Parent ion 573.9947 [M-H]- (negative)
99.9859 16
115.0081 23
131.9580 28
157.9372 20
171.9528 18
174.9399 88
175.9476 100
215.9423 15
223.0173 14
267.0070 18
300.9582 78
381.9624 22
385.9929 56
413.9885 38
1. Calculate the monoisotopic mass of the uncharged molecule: 575.0021
2. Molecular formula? C17H17N7O8S4
3. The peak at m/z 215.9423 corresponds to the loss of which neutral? C11H14N6O4S2
4. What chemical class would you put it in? Organoheterocyclic compounds > Lactams > Beta lactams
5. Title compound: cefotetan
6. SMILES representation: COC1(NC(=O)C2SC(=C(C(N)=O)C(=O)O)S2)C(=O)N2C(C(=O)O)=C(CSc3nnnn3C)CSC21
7. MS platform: Orbitrap ID-X
8. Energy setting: NCE 20
